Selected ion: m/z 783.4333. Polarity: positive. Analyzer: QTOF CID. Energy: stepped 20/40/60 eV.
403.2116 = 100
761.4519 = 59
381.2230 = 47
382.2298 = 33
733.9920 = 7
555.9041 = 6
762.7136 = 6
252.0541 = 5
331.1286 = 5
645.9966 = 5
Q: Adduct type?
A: [2M+Na]+
Q: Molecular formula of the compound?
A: C22H28N4O2
Q: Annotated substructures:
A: lactam; urea; benzene ring; piperidine
Q: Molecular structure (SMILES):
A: CC(NC(=O)N1CCC(n2cccc2)CC1)c1ccc(N2CCCC2=O)cc1
Q: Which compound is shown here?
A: N-{1-[4-(2-oxopyrrolidin-1-yl)phenyl]ethyl}-4-(1H-pyrrol-1-yl)piperidine-1-carboxamide
